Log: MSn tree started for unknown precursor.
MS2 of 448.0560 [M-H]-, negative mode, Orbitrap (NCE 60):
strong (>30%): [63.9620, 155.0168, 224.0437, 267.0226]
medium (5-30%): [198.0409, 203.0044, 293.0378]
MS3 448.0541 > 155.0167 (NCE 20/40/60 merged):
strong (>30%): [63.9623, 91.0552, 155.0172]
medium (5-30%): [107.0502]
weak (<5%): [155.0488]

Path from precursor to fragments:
C18H12F6N3O2S- -(C11H5F6N3)-> C7H7O2S-
Q: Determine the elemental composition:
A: C18H13F6N3O2S
Q: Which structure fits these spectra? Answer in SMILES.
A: Cc1ccc(S(=O)(=O)Nc2ccc(-n3nc(C(F)(F)F)cc3C(F)(F)F)cc2)cc1
Q: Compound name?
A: Pyr10
